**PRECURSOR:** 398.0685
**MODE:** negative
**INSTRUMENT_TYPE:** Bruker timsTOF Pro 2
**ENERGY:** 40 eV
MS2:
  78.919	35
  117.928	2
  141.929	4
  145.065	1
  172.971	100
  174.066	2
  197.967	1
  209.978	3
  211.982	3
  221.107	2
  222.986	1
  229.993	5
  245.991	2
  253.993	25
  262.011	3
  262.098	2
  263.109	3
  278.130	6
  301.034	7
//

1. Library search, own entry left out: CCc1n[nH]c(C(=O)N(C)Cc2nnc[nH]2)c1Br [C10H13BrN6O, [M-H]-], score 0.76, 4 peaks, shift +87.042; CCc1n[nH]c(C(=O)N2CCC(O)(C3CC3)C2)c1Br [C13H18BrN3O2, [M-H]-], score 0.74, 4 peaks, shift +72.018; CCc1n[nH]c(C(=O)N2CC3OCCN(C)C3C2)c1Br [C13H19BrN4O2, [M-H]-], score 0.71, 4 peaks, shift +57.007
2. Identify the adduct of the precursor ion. [M-H]-
3. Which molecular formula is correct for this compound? C17H20BrF2N3O
4. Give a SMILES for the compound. CCc1n[nH]c(C(=O)N(C)C(CCc2ccccc2)C(F)F)c1Br
